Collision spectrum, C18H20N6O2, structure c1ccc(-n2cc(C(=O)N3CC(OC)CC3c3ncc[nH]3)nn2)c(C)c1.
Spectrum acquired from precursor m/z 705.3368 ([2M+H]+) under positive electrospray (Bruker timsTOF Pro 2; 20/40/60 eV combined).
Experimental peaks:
{353.173, 999} [C18H21N6O2+], {325.168, 132}, {119.060, 76} [C7H7N2+], {168.114, 63} [C8H14N3O+], {158.060, 37}, {226.097, 34} [C13H12N3O+], {69.045, 20} [C3H5N2+].
